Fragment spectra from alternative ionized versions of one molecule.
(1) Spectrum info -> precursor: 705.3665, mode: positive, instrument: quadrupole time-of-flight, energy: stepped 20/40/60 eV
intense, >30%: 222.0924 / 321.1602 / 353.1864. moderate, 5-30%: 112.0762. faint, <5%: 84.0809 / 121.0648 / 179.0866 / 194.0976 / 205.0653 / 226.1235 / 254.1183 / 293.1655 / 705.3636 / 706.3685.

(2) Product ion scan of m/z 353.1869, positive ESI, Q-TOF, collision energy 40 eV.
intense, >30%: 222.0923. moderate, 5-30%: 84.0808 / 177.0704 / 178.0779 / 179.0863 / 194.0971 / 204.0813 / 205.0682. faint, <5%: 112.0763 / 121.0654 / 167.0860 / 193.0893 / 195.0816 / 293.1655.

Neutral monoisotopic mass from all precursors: 352.1796 from 705.3665 as [2M+H]+; 352.1796 from 353.1869 as [M+H]+.
Formula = C21H24N2O3
Fragments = from the [M+H]+ precursor, 222.0923 C15H12NO+, 204.0813 C15H10N+, 194.0971 C14H12N+, 193.0893 C14H11N+, 84.0808 C5H10N+
Smiles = COC(C(=O)Nc1cccc(CN2CCCCC2=O)c1)c1ccccc1
